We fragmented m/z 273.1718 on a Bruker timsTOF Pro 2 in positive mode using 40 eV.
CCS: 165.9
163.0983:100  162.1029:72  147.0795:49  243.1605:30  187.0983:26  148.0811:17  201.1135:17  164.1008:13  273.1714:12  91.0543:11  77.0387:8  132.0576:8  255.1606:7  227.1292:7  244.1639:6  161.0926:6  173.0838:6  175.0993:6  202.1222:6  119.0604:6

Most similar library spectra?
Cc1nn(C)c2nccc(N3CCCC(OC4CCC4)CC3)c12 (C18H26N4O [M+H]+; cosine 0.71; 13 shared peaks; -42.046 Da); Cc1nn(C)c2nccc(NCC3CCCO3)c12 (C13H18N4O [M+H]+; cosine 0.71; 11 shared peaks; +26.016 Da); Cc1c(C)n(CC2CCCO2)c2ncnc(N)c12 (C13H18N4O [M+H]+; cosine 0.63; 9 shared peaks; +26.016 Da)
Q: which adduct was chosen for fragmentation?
[M+H]+
Monoisotopic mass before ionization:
272.1637
What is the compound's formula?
C15H20N4O
What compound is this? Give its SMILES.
Cc1nn(C)c2nccc(NC3CCOC3C3CC3)c12
